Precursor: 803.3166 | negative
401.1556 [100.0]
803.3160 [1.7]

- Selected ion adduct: [2M-H]-
- What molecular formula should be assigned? C21H26N2O4S
- MS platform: Bruker timsTOF Pro 2
- Energy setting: 20 eV
- CCS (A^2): 272.3
